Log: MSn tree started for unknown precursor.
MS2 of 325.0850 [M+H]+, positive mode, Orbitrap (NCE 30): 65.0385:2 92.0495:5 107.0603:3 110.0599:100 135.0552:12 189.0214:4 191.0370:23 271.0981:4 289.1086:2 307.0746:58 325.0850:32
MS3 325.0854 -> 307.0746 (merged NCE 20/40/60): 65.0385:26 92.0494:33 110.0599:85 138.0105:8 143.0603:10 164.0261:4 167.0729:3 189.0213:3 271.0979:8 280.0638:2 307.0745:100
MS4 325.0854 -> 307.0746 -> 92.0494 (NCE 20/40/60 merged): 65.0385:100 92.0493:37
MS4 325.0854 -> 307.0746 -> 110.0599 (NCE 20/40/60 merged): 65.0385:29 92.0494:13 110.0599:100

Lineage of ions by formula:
C17H14ClN4O+ -(H2O)-> C17H12ClN4+ -(C11H6ClN3)-> C6H6N+
Question: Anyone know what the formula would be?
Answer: C17H13ClN4O
Question: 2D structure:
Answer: c1ccnc(CNC(=O)c2ccnc(-c3ccc(Cl)cc3)n2)c1
